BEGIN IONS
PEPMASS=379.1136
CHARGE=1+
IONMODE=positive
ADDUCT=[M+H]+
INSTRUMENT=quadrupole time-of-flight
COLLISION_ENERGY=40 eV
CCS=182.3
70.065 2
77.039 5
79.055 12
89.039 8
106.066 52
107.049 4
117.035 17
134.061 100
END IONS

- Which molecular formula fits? C18H19FN2O4S
- Suggested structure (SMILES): Cc1cc(C(N)=O)cc(S(=O)(=O)N2CCC(Oc3ccccc3F)C2)c1
